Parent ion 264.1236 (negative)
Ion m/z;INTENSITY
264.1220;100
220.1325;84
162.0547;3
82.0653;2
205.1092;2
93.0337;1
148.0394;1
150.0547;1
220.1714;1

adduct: [M-H]-
formula: C14H19NO4
class: Carboxylic acids and derivatives / Amino acids, peptides, and analogues
smiles: COc1ccc(C(=O)NC(CC(C)C)C(=O)O)cc1
instrument: Orbitrap ID-X
collision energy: 20% (normalized)
